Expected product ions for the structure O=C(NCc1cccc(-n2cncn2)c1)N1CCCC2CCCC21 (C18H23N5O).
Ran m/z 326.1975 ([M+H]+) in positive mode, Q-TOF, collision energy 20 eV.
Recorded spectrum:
67.0551; 21 | 109.1016; 99 | 126.1282; 999 | 152.1075; 67 | 201.0777; 177 | 326.1984; 931
CCS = 183.1
